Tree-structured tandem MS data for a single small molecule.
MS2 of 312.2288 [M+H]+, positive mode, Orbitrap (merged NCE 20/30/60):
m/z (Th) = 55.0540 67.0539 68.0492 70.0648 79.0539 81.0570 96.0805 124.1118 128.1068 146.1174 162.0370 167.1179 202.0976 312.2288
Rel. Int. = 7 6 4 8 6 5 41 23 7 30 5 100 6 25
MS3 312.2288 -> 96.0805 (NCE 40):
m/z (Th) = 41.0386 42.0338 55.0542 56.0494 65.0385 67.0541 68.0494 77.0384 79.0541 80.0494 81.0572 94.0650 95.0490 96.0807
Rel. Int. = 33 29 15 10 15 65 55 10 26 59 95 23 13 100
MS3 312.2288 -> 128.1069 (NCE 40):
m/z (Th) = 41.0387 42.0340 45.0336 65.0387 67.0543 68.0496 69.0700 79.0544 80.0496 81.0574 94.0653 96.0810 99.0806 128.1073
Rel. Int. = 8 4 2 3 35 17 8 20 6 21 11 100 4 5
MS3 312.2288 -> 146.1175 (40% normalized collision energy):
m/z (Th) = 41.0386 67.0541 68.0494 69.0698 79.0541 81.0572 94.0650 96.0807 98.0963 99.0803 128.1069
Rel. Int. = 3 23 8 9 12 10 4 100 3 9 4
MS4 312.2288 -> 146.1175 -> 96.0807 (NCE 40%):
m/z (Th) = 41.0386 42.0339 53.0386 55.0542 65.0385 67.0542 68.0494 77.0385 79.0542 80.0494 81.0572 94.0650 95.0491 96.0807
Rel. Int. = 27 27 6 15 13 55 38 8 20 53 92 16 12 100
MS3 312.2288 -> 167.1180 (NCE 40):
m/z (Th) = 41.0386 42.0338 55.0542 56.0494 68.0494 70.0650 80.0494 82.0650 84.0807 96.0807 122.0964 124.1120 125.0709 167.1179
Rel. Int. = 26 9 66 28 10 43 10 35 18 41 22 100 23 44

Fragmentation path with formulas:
C16H30N3O3+ -(C10H20N2O3)-> C6H10N+
C16H30N3O3+ -(C9H16N2O2)-> C7H14NO+
C16H30N3O3+ -(C9H14N2O)-> C7H16NO2+ -(CH6O2)-> C6H10N+
C16H30N3O3+ -(C7H15NO2)-> C9H15N2O+
Formula: C16H29N3O3
Smiles: COCC1(O)CCN(C(=O)NC2CCN(C3CC3)CC2)CC1
